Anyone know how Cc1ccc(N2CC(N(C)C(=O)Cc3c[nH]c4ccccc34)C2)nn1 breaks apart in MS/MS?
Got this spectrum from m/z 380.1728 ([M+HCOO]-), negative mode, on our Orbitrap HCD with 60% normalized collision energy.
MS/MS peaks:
strong (>30%): 44.9976 108.0560 [C5H6N3-] 128.0498 [C9H6N-] 130.0654 [C9H8N-] 142.0652 [C10H8N-] 187.0865 [C11H11N2O-]
medium (5-30%): 56.0500 [C3H6N-] 146.0605 148.0869 [C8H10N3-] 151.0060 170.0603 [C11H8NO-]
